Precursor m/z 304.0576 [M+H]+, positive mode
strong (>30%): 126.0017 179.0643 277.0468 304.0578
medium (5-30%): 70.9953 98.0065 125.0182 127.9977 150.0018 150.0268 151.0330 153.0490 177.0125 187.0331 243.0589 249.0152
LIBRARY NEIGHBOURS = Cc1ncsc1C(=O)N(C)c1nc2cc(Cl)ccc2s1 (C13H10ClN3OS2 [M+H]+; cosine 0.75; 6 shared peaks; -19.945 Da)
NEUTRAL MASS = 303.0500
CANDIDATE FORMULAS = C14H5N7O2 (-0.5 ppm), C14H13N3OS2 (+1.1 ppm), C10H14Cl2F3N3 (-4.5 ppm), C10H10F5NO4 (-8.8 ppm); 61 CHNOPSFCl formulas within 10 ppm
FORMULA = C14H13N3OS2
FRAGMENTS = 179.0643 C9H11N2S+; 126.0017 C5H4NOS+; 98.0065 C4H4NS+
GROUPS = amide, benzene ring, thiazole
SMILES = CCN(C(=O)c1scnc1C)c1nc2ccccc2s1
INSTRUMENT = Bruker timsTOF Pro 2
COLLISION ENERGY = 20/40/60 eV combined
CCS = 166.3
